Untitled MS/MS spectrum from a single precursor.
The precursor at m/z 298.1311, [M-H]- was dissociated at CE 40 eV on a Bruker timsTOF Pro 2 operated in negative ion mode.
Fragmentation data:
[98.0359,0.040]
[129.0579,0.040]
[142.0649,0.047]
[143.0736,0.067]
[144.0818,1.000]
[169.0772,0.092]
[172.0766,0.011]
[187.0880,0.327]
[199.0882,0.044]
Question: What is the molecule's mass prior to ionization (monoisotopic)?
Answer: 299.1382
Question: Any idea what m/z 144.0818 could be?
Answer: C10H10N-
Question: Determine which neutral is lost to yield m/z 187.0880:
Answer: C4H5N3O
Question: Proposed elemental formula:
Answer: C15H17N5O2
Question: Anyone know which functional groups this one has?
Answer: amide; benzene ring; indole
Question: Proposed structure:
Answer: Cc1ccc2[nH]c(C(=O)NCc3n[nH]c(=O)n3C)cc2c1C
